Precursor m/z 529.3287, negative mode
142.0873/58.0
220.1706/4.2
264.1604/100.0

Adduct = [2M-H]-
Neutral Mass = 265.1678
Formula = C15H23NO3
Fragments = 264.1604 C15H22NO3-, 220.1706 C14H22NO-, 142.0873 C7H12NO2-
Smiles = C1(C)CCC(C(=O)O)CN1C(=O)CC1=CCCCC1
Instrument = Bruker timsTOF Pro 2
Collision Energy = 20/40/60 eV combined
Ccs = 232.3
